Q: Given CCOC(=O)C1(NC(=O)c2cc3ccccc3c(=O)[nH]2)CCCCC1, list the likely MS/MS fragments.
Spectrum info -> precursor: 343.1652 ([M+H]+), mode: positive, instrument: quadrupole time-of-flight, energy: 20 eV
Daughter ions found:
343.1658 8 C19H23N2O4+
297.1234 9 C17H17N2O3+
269.1291 100 C16H17N2O2+
172.0400 6 C10H6NO2+
CCS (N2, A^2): 181.7
